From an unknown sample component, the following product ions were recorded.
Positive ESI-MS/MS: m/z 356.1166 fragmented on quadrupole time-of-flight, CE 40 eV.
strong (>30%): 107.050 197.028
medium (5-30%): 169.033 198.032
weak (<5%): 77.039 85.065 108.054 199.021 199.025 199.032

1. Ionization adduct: [M+H]+
2. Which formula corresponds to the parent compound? C16H21NO6S
3. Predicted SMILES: Cc1ccc(S(C)(=O)=O)cc1C(=O)N(CC(=O)O)C1CCOCC1
